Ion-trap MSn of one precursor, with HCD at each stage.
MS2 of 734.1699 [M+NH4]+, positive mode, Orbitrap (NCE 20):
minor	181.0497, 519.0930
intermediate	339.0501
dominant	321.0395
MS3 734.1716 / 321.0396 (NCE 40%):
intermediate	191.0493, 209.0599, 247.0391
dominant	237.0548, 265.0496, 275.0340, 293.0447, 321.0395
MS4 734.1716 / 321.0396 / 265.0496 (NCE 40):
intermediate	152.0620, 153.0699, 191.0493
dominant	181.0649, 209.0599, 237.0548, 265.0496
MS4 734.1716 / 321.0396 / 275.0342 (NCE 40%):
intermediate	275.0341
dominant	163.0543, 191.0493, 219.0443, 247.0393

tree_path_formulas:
C36H32NO16+, minus C18H23NO10 gives C18H9O6+, minus C2O2 gives C16H9O4+
C36H32NO16+, minus C18H23NO10 gives C18H9O6+, minus CH2O2 gives C17H7O4+
1. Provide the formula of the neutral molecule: C36H28O16
2. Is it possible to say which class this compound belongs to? Phenylpropanoids and polyketides > 2-arylbenzofuran flavonoids
3. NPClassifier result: Shikimates and Phenylpropanoids; Lignans
4. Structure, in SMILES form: O=C(C=Cc1cc(O)c2oc(-c3ccc(O)c(O)c3)c(C(=O)OC(Cc3ccc(O)c(O)c3)C(=O)O)c2c1)OC(Cc1ccc(O)c(O)c1)C(=O)O
5. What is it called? Schizotenuin A
